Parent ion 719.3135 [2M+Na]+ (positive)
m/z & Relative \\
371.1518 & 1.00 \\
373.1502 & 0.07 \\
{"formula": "C17H24N4O2S", "instrument": "Bruker timsTOF Pro 2", "collision_energy": "stepped 20/40/60 eV", "ccs": "257.8"}
